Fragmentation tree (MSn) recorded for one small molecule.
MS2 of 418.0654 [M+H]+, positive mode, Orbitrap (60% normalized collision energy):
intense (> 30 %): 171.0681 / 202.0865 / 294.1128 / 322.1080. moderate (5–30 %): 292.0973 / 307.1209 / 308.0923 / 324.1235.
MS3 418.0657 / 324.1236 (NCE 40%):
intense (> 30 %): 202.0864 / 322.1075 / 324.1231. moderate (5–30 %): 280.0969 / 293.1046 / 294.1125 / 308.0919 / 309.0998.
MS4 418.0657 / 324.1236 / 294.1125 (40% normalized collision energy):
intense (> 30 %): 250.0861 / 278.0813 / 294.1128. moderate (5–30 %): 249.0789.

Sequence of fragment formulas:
C20H21BrNO4+, minus CH3Br gives C19H18NO4+, minus CH2O gives C18H16NO3+
{"formula": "C20H20BrNO4", "smiles": "COc1cc(Br)c(Cc2nccc3cc(OC)c(OC)cc23)cc1OC"}
